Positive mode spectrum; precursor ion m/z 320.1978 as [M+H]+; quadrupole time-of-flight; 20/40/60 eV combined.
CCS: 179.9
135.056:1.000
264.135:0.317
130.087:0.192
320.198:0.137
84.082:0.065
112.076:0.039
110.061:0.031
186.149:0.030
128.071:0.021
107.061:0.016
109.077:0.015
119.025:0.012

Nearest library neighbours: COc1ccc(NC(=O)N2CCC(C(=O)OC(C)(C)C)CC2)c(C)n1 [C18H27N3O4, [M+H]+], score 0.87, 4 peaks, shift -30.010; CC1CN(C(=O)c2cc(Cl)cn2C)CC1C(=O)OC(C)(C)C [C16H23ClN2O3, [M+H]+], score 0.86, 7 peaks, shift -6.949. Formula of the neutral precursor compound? C17H25N3O3. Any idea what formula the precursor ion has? C17H26N3O3+. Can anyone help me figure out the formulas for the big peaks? 264.135 C13H18N3O3+, 135.056 C7H7N2O+, 130.087 C6H12NO2+. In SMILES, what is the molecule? Cc1cnccc1NC(=O)N1CCCC(C(=O)OC(C)(C)C)C1.
